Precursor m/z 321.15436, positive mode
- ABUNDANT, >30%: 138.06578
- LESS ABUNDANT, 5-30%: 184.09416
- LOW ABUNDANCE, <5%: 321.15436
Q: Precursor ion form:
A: [M+H]+
Q: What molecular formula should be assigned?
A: C13H19F3N4O2
Q: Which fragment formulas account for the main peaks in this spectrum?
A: 184.09416 C7H13F3NO+; 138.06578 C6H8N3O+
Q: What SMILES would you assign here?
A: Cc1cc(NC(=O)N2CCCC(O)(C(F)(F)F)CC2)n(C)n1
Q: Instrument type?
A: Orbitrap ID-X
Q: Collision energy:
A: 30% (normalized)
